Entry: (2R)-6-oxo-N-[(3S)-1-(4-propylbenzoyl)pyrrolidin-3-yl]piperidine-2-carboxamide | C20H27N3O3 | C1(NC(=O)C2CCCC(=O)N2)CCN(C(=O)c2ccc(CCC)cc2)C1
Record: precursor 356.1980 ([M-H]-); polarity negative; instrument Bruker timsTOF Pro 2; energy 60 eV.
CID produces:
69.0356: 2 = C4H5O-, 81.0343: 2 = C5H5O-, 96.0453: 100 = C5H6NO-, 98.0607: 18 = C5H8NO-, 108.0455: 3 = C6H6NO-, 119.0866: 5 = C9H11-, 123.0564: 5 = C6H7N2O-, 124.0396: 5 = C6H6NO2-, 125.0481: 4 = C6H7NO2-, 140.0709: 18 = C7H10NO2-, 141.0664: 7 = C6H9N2O2-, 162.0925: 6 = C10H12NO-, 181.0985: 10 = C9H13N2O2-
CCS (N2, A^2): 201.4
